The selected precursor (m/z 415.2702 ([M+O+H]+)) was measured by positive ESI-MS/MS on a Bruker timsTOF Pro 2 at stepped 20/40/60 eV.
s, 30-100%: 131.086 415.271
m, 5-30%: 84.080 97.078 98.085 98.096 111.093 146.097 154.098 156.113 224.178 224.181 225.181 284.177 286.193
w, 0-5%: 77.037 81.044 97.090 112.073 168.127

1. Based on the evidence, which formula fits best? C23H34N4O2
2. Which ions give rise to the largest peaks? 286.193 C17H24N3O+; 284.177 C17H22N3O+; 224.178 C12H22N3O+; 156.113 C7H14N3O+; 154.098 C7H12N3O+; 131.086 C10H11+; 111.093 C6H11N2+; 84.080 C5H10N+
3. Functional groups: amide, tertiary amine, benzene ring, piperidine, piperazine
4. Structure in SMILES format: O=C(CN1CCN(CC(=O)N2CCCCC2)CC1)NC1CCCc2ccccc21
